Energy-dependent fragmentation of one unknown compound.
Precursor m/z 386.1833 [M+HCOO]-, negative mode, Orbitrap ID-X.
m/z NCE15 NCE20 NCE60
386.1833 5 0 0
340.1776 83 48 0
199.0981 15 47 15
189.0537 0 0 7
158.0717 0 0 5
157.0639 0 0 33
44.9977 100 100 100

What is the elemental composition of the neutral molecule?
C18H23N5O2
Top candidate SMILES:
O=C(NC1CCC(O)CC1)N1CCn2c(nnc2-c2ccccc2)C1
